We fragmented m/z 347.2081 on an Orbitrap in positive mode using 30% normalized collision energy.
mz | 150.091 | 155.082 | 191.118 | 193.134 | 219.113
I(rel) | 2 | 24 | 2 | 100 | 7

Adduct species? [M+H]+
Proposed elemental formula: C18H26N4O3
Output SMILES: COc1ccccc1N1CCN(C(=O)NC2CCCCNC2=O)CC1
